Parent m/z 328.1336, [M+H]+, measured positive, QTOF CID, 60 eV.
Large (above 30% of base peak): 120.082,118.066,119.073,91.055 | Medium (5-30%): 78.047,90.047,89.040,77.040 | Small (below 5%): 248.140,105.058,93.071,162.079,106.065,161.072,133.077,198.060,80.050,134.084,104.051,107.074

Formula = C14H21N3O4S
Fragments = 120.082 C8H10N+; 119.073 C8H9N+; 118.066 C8H8N+; 91.055 C7H7+; 78.047 C6H6+
Diagnostic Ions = 91.055 = benzyl/tropylium, 77.040 = phenyl
Groups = aniline nitrogen; sulfonamide; urea; benzene ring
Smiles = C(=O)(NCc1cccc(N(C)S(C)(=O)=O)c1)NC1(C)COC1
